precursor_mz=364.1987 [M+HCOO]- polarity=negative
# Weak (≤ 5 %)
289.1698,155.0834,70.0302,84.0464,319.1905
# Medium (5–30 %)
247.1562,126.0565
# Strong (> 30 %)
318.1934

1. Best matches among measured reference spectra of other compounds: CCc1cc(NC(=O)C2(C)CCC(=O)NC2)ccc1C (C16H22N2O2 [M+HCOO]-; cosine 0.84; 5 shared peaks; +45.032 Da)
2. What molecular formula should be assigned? C16H25N5O2
3. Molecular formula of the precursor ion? C17H26N5O4-
4. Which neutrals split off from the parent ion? CH2O2 (formic acid from the adduct) to 318.1934
5. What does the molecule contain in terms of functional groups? amide, lactam, piperidine, pyrazole
6. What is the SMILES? Cn1nccc1N1CCCC(NC(=O)C2(C)CCC(=O)NC2)C1
7. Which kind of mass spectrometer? Bruker timsTOF Pro 2
8. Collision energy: 40 eV
9. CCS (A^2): 190.2
